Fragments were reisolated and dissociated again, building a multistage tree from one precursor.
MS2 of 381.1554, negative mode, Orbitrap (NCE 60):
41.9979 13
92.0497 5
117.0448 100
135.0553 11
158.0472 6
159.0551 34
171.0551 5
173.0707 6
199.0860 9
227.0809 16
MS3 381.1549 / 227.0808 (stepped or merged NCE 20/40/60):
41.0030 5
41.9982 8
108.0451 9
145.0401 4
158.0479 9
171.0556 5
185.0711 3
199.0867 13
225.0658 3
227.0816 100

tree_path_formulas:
C20H21N4O4-, minus C7H10N2O2 gives C13H11N2O2-
Which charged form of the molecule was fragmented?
[M-H]-
Neutral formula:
C20H22N4O4
Name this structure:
N,N'-bis(2-carbamoylphenyl)hexanediamide
Connectivity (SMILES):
NC(=O)c1ccccc1NC(=O)CCCCC(=O)Nc1ccccc1C(N)=O
